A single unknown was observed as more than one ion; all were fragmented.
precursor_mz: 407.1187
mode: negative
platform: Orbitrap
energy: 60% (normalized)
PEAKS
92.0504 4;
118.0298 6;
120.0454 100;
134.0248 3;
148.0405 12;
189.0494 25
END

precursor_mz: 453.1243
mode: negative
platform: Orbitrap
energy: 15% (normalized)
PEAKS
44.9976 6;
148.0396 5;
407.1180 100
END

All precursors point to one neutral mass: 408.1260 from 407.1187 as [M-H]-, 408.1261 from 453.1243 as [M+HCOO]-.
Formula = C21H20N4O3S
Fragments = from the [M-H]- precursor, 189.0494 C10H9N2S-, 148.0405 C8H6NO2-, 120.0454 C7H6NO-, 118.0298 C7H4NO-, 92.0504 C6H6N-
Smiles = O=C(Cn1c(=O)oc2ccccc21)NCCn1nc(-c2cccs2)cc1C1CC1
